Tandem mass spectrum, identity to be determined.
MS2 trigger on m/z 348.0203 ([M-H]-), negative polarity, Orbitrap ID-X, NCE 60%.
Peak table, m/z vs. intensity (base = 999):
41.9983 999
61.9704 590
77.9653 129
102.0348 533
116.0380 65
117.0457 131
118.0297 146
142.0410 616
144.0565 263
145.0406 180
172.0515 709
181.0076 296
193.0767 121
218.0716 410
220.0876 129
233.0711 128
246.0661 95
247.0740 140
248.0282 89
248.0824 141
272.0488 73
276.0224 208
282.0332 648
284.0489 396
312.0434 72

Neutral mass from [M-H]-: 348.0203 + 1.0073 = 349.0276 Da.
Tolerance 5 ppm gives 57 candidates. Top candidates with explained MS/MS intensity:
C9H13ClN7O2PS -0.5 ppm, 97%
C14H12N3O4PS -3.0 ppm, 89%
C15H12ClN3O3S -3.5 ppm, 97%
Result: C15H12ClN3O3S (-3.5 ppm, RDBE 11). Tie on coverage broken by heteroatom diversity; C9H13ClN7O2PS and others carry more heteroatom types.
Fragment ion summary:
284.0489 C14H10N3O2S-, loss of CHClO
282.0332 C14H8N3O2S-, loss of CH3ClO
218.0716 C14H8N3-, loss of CH3ClO3S
181.0076 C7H5N2O2S-, loss of C8H6ClNO
172.0515 C9H6N3O-, loss of C6H5ClO2S
142.0410 C8H4N3-, loss of C7H7ClO3S
102.0348 C7H4N-, loss of C8H7ClN2O3S
61.9704 NOS-, loss of C15H11ClN2O2
41.9983 CNO-, loss of C14H11ClN2O2S; cyanate
Annotated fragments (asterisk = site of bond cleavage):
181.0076 *NC1=NS(=O)(=O)c2ccccc21
Our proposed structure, O=C(CCl)Nc1cccc(NC2=NS(=O)(=O)c3ccccc32)c1, matches the formula C15H12ClN3O3S.
